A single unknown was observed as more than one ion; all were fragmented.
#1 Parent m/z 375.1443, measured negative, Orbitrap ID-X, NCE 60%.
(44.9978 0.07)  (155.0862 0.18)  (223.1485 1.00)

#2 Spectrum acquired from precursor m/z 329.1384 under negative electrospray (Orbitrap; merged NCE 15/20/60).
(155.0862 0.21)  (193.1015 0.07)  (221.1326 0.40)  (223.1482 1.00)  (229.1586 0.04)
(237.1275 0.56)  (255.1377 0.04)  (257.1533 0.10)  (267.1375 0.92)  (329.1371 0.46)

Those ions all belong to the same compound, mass 330.1461 from 375.1443 as [M+HCOO]-; 330.1457 from 329.1384 as [M-H]-.
Q: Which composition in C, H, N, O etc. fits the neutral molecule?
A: C19H22O5
Q: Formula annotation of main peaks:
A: from the [M+HCOO]- precursor, 223.1485 C17H19-; 155.0862 C12H11-; 44.9978 CHO2-
Q: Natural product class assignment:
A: Terpenoids > Diterpenoids
Q: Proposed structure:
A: C=C1CC23CC1CCC2C1=CC2OC(=O)C(C)(C2O)C1C3C(=O)O
Q: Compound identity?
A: 13-Deoxy-Isogibberellic acid
Q: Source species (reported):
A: Spinacia oleracea
